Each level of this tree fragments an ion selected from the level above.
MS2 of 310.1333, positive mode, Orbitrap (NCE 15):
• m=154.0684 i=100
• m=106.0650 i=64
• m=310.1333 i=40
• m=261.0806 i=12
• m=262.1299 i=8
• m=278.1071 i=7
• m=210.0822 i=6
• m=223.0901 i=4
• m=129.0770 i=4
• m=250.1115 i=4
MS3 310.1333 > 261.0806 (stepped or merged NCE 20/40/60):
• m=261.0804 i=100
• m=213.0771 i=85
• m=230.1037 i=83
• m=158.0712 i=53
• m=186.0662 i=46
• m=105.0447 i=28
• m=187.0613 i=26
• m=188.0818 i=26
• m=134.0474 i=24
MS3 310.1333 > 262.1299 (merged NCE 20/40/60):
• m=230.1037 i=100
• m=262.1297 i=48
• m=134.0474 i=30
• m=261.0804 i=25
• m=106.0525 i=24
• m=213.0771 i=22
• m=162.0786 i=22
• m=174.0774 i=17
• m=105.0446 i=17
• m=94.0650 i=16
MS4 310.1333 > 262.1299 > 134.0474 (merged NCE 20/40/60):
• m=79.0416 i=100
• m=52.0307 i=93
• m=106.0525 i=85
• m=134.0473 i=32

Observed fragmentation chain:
C13H20N5O2S+ -(CH7NO)-> C12H13N4OS+
C13H20N5O2S+ -(CH4S)-> C12H16N5O2+ -(C5H10N3O)-> C7H6N2O+
Which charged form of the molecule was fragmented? [M+H]+
Give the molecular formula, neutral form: C13H19N5O2S
Putative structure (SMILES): COCc1nc(NC(=O)C(CCSC)n2cccc2)n[nH]1
